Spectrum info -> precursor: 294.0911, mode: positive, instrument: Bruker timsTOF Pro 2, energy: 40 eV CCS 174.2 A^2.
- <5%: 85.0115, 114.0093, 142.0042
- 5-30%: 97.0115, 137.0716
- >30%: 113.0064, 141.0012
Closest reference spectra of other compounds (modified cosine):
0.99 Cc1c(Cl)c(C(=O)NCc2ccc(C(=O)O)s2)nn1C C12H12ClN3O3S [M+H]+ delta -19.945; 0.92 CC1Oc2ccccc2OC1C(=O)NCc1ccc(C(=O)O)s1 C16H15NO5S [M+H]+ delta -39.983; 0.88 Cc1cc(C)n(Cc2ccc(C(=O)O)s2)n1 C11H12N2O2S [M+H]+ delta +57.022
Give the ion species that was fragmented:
[M+H]+
Neutral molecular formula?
C13H15N3O3S
Connectivity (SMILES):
CCCc1cc(C(=O)NCc2ccc(C(=O)O)s2)[nH]n1
